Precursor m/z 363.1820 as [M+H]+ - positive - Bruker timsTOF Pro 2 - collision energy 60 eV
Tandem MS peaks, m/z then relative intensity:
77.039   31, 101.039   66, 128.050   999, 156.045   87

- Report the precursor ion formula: C21H23N4O2+
- Fragment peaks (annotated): 156.045 C10H6NO+; 128.050 C9H6N+; 77.039 C6H5+
- Best-fit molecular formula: C21H22N4O2
- Groups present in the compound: amide, benzene ring, pyridine, pyrrolidine
- Putative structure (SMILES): CC(C)c1nnc(C23CCC2CCN3C(=O)c2cncc3ccccc23)o1
